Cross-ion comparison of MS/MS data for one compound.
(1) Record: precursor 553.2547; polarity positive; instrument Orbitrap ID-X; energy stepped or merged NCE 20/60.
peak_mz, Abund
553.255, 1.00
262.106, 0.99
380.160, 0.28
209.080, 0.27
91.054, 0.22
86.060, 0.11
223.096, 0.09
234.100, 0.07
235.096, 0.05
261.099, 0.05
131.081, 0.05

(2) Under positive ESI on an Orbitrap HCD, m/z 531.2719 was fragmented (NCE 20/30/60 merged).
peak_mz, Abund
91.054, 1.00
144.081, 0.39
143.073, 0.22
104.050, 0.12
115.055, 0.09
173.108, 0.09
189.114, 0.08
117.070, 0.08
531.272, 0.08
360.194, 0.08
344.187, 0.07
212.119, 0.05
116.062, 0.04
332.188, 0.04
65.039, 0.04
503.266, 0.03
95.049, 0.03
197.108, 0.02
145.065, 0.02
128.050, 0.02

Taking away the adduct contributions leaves 530.2655 from 553.2547 as [M+Na]+; 530.2646 from 531.2719 as [M+H]+.
1. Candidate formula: C30H30N10
2. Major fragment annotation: from the [M+H]+ precursor, 360.194 C20H22N7+, 189.114 C10H13N4+, 91.054 C7H7+
3. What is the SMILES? c1ccc(Cn2cc(CN(Cc3cn(Cc4ccccc4)nn3)Cc3cn(Cc4ccccc4)nn3)nn2)cc1
